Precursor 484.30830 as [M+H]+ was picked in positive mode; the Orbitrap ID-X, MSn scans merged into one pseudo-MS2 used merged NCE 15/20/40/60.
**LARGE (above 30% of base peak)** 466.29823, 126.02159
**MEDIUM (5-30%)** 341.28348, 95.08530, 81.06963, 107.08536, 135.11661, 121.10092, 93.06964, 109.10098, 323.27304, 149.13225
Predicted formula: C26H45NO5S. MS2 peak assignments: 466.29823 C26H44NO4S+; 341.28348 C24H37O+; 135.11661 C10H15+; 126.02159 C2H8NO3S+; 121.10092 C9H13+; 107.08536 C8H11+; 95.08530 C7H11+; 81.06963 C6H9+. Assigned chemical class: Lipids and lipid-like molecules > Steroids and steroid derivatives. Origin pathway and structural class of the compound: Terpenoids > Steroids > Cholane steroids. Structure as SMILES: CC(CCC(=O)NCCS(=O)(=O)O)C1CCC2C3CCC4CC(O)CCC4(C)C3CCC12C. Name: Taurolithocholic acid. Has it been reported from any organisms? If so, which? Homo sapiens.
